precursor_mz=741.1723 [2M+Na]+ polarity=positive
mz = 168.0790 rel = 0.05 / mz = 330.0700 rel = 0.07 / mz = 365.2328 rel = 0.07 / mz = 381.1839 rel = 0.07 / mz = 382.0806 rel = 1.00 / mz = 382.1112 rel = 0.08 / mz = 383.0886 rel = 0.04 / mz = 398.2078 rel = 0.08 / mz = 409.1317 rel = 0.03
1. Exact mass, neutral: 359.0924
2. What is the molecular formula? C19H18ClNO4
3. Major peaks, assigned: 382.0806 C19H18ClNNaO4+
4. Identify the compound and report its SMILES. COc1cc(C(=O)N2C(C(=O)O)CCC2c2ccccc2)ccc1Cl
5. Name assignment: (5S)-1-(4-chloro-3-methoxybenzoyl)-5-phenylpyrrolidine-2-carboxylic acid
6. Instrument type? Bruker timsTOF Pro 2
7. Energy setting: 40 eV
8. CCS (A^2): 261.7
